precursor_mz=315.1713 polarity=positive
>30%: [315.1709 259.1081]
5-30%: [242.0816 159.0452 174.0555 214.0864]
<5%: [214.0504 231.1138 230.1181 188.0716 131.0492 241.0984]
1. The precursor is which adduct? [M+H-CH3OH]+
2. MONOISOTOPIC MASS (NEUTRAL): 346.1893
3. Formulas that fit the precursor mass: C12H26N8O2S (+0.9 ppm), C10H28FN6O4P (+2.5 ppm), C19H26N2O4 (+2.8 ppm), C20H27FN2S (+6.8 ppm), C19H29ClF2O (+7.9 ppm); 39 CHNOPSFCl formulas within 10 ppm
4. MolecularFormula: C19H26N2O4
5. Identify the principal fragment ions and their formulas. 259.1081 C14H15N2O3+, 242.0816 C14H12NO3+, 231.1138 C13H15N2O2+, 214.0864 C13H12NO2+, 214.0504 C12H8NO3+, 174.0555 C10H8NO2+, 159.0452 C10H7O2+
6. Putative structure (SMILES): c1(C(=O)N(CC)CC(=O)NC(C)(C)C)oc2ccccc2c1COC
7. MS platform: Bruker timsTOF Pro 2
8. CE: 20 eV
9. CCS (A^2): 175.9
